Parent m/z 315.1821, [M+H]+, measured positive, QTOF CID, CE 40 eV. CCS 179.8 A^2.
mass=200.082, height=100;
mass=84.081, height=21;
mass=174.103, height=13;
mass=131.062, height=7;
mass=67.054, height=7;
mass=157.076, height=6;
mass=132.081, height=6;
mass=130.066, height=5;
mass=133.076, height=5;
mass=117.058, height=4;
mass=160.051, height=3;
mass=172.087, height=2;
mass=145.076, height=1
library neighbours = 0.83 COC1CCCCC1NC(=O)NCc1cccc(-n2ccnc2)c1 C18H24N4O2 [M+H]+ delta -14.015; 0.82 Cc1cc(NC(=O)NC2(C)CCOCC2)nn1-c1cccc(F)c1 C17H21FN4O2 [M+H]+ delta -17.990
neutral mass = 314.1743
formula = C17H22N4O2
groups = methoxy, urea, benzene ring, pyrazole
smiles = COC1(CNC(=O)Nc2cc(C)n(-c3ccccc3)n2)CCC1
name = 3-[(1-methoxycyclobutyl)methyl]-1-(5-methyl-1-phenyl-1H-pyrazol-3-yl)urea
